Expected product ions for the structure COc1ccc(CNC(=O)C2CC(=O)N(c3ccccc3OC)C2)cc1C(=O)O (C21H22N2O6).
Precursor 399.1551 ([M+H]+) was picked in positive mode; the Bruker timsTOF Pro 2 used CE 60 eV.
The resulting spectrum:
133.0290	100	C8H5O2+
121.0527	57	C7H7NO+
120.0453	55	C7H6NO+
165.0551	46	C9H9O3+
136.0765	38	C8H10NO+
105.0344	24	C7H5O+
149.0608	19	C9H9O2+
77.0396	18	C6H5+
134.0606	17	C8H8NO+
148.0766	15	C9H10NO+
162.0913	10	C10H12NO+
91.0551	10	C7H7+
90.0474	7	C7H6+
176.0717	7	C10H10NO2+
107.0499	6	C7H7O+
132.0455	6	C8H6NO+
92.0617	5	C7H8+
218.0806	5	C12H12NO3+
89.0394	5	C7H5+
131.0483	5	C9H7O+
